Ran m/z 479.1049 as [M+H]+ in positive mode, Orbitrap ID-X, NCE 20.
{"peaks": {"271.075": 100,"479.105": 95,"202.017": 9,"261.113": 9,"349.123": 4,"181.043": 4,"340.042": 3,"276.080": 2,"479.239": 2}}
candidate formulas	C15H14F4N8O6 (+0.8 ppm), C20H22N4O6S2 (-0.9 ppm), C19H17F2N6O5P (+2.1 ppm), C23H21F3N2O2S2 (-4.2 ppm), C15H26Cl2F2N6OS2 (+4.5 ppm); 235 CHNOPSFCl formulas within 5 ppm
formula	C20H22N4O6S2
precursor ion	C20H23N4O6S2+
fragments	271.075 C11H15N2O4S+; 202.017 C7H8NO4S+; 181.043 C8H9N2OS+
groups	ester; amide; methoxy; sulfonamide; benzene ring; pyrrolidine; thiazole
smiles	c1(OC)ccc2nc(NC(=O)C3CCCN3S(=O)(=O)c3cc(C(=O)OC)n(C)c3)sc2c1
